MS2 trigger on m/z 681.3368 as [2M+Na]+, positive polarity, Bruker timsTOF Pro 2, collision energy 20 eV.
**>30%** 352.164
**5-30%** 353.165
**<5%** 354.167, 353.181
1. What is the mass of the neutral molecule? 329.1739
2. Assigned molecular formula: C18H23N3O3
3. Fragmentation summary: 352.164 C18H23N3NaO3+
